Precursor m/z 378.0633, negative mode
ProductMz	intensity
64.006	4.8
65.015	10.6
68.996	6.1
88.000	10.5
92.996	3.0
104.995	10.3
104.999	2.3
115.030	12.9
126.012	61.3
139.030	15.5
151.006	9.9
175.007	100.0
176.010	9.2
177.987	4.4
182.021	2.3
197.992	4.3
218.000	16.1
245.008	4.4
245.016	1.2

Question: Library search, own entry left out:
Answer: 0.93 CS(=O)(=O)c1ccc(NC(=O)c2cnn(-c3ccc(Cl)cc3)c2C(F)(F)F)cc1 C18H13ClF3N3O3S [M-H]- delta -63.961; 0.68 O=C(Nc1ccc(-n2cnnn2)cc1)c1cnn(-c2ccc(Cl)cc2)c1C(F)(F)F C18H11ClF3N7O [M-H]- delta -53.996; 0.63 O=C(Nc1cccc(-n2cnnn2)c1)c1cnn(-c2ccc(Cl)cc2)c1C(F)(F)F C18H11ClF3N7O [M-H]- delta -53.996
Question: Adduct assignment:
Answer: [M-H]-
Question: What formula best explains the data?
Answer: C18H13ClF3N3O
Question: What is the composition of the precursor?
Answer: C18H12ClF3N3O-
Question: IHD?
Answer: 12
Question: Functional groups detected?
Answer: amide, benzene ring, pyrazole, trifluoromethyl, aryl chloride
Question: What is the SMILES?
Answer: Cc1ccccc1NC(=O)c1cnn(-c2ccc(Cl)cc2)c1C(F)(F)F
Question: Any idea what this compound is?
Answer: 1-(4-chlorophenyl)-N-(2-methylphenyl)-5-(trifluoromethyl)-1H-pyrazole-4-carboxamide
Question: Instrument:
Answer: Bruker timsTOF Pro 2
Question: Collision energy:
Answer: 60 eV
Question: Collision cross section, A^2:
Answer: 189.0
